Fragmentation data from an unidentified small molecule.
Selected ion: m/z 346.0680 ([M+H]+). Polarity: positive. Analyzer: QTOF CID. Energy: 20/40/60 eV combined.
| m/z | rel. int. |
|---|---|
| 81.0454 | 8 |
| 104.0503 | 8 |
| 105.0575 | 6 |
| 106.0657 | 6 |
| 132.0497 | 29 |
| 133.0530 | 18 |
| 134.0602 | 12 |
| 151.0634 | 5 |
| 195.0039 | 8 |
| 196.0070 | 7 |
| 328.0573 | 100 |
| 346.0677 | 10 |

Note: [M+H]+ assumed; M = 346.0680 - 1.0073 = 345.0607 Da.
Of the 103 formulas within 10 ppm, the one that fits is C13H13F2N3O4S (+3.6 ppm, RDBE 8).
The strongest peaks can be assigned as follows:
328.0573 C13H12F2N3O3S+, loss of water (H2O)
195.0039 C5H5F2N2O2S+, loss of C8H9NO2
134.0602 C8H8NO+, loss of C5H6F2N2O3S
106.0657 C7H8N+, loss of C6H6F2N2O4S
105.0575 C7H7N+, loss of C6H7F2N2O4S
Explained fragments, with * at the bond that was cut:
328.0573 *C(=O)c1ccc(NS(=O)(=O)c2cnn(CC(F)F)c2)cc1C
195.0039 *S(=O)(=O)c1cnn(CC(F)F)c1
134.0602 *Nc1ccc(C(*)=O)c(C)c1
106.0657 *Nc1ccc(*)c(C)c1
Here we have 4-[1-(2,2-difluoroethyl)-1H-pyrazole-4-sulfonamido]-2-methylbenzoic acid, C13H13F2N3O4S, whose SMILES is Cc1cc(NS(=O)(=O)c2cnn(CC(F)F)c2)ccc1C(=O)O.
